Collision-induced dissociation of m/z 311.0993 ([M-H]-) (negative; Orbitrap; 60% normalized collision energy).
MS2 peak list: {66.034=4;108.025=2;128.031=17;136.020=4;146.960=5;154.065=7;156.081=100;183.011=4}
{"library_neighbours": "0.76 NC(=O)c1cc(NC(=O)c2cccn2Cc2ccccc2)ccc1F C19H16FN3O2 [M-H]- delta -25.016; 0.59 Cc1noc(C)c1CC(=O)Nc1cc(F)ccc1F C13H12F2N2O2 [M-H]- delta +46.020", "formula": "C18H14F2N2O", "fragments": "156.081 C11H10N-, 154.065 C11H8N-, 128.031 C6H4F2N-", "smiles": "O=C(Nc1cc(F)ccc1F)C(c1ccccc1)n1cccc1"}
